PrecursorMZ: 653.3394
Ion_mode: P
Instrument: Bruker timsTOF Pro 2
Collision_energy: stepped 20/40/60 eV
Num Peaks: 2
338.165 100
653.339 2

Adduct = [2M+Na]+
Formula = C18H22FN3O
